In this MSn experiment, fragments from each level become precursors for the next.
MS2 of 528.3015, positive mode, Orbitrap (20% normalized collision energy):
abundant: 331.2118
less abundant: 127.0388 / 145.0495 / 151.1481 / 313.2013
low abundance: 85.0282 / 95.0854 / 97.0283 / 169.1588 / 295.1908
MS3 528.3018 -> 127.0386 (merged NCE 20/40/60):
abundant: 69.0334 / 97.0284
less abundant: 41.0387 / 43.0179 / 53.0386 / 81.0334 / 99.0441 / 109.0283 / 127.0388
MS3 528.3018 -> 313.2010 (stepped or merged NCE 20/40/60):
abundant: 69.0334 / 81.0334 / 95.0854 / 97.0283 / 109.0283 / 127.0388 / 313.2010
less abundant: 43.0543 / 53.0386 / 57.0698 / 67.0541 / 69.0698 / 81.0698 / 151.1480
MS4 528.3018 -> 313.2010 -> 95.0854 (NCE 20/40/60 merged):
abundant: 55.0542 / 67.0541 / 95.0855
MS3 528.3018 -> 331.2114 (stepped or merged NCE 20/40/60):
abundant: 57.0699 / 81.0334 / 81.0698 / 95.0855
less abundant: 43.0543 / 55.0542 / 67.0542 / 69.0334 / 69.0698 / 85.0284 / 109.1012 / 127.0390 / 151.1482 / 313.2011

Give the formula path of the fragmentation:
C23H46NO12+ -(C17H39NO9)-> C6H7O3+
C23H46NO12+ -(C6H17NO7)-> C17H29O5+ -(C10H18O5)-> C7H11+
C23H46NO12+ -(C6H15NO6)-> C17H31O6+
1. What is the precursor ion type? [M+NH4]+
2. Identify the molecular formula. C23H42O12
3. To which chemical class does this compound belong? Saccharolipids
4. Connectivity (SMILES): CC(C)CCCCCCCC(=O)OCC1OC(OC2OC(CO)C(O)C(O)C2O)C(O)C(O)C1O
